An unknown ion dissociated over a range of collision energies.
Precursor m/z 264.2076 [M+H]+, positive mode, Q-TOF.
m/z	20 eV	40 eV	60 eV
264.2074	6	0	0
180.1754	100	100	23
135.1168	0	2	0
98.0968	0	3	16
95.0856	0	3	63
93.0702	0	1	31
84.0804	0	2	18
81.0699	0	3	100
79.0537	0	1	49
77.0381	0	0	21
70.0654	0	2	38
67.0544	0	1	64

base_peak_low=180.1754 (C12H22N+); base_peak_high=81.0699 (C6H9+)
1. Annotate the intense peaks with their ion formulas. 180.1754 C12H22N+; 98.0968 C6H12N+; 95.0856 C7H11+; 93.0702 C7H9+; 84.0804 C5H10N+; 81.0699 C6H9+; 79.0537 C6H7+; 77.0381 C6H5+
2. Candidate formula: C15H25N3O
3. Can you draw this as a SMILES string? Cc1nnc(CN2CCCC3(CCCCCC3)C2)o1
